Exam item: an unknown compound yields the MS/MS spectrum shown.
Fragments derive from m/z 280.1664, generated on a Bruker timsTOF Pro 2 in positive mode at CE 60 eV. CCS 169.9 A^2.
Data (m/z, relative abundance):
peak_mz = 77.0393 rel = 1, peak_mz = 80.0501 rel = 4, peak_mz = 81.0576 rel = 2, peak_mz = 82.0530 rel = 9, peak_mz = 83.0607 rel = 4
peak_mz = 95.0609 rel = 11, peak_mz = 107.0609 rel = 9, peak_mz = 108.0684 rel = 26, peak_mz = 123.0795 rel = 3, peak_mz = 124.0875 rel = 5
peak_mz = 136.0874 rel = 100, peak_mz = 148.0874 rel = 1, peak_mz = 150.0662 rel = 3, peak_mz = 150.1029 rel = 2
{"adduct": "[M+H]+", "formula": "C14H21N3O3", "smiles": "Cc1cc(NCC(C(=O)O)C2CCOCC2)nc(C)n1"}
